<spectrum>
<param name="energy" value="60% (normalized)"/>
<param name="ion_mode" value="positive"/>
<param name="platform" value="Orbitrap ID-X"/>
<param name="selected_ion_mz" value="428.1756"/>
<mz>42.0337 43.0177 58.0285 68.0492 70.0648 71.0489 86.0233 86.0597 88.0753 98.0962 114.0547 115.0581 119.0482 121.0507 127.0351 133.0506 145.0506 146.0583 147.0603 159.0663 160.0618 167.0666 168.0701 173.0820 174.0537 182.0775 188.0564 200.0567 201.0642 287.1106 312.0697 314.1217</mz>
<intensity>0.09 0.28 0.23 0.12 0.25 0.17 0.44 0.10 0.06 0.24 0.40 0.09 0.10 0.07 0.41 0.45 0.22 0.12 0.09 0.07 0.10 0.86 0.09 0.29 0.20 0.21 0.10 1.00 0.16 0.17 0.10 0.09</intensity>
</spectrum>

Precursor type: [M]+
Top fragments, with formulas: 200.0567 C9H6N5O+, 167.0666 C10H9F2+, 133.0506 C6H5N4+
What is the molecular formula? C21H22F2N6O2
What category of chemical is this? Pyrrolidines / Phenylpyrrolidines
Known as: Larotrectinib
Give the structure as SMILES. O=C(Nc1cnn2ccc(N3CCCC3c3cc(F)ccc3F)nc12)N1CCC(O)C1
